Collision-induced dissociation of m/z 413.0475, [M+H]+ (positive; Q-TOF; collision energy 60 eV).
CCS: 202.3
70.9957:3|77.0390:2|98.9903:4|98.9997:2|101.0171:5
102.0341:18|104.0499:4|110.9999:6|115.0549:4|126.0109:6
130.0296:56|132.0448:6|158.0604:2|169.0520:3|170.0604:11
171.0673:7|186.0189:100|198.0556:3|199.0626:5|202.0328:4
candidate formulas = C19H13ClN4O3S (+1.3 ppm), C21H10F2O7 (+1.9 ppm), C17H17O8PS (+5.0 ppm), C11H12Cl2F2N8O3 (+6.0 ppm); 283 CHNOPSFCl formulas within 10 ppm
formula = C19H13ClN4O3S
precursor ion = C19H14ClN4O3S+
fragments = 186.0189 C10H4NO3+; 130.0296 C8H4NO+; 102.0341 C7H4N+
diagnostic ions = 77.0390 = phenyl
groups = amide; benzene ring; furan; aryl chloride
smiles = Cc1nnsc1C(=O)Nc1c(C(=O)Nc2cccc(Cl)c2)oc2ccccc12
